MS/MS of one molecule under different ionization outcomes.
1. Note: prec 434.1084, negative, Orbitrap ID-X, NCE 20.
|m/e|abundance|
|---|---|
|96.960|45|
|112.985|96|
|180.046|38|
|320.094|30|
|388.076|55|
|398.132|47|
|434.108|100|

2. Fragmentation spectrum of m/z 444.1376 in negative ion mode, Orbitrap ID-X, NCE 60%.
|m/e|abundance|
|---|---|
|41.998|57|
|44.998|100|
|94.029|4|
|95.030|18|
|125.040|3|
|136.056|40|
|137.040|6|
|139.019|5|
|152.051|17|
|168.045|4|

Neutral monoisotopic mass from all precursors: 399.1390 from 434.1084 as [M+Cl]-; 399.1394 from 444.1376 as [M+HCOO]-.
{"formula": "C21H19F2N3O3", "fragments": "from the [M+HCOO]- precursor, 152.051 C11H6N-; 137.040 C8H6FO-; 136.056 C8H7FN-; 95.030 C6H4F-; 41.998 CNO-", "smiles": "O=C(NCc1ccc(Oc2cccnc2)c(F)c1)NCC(O)c1ccc(F)cc1"}
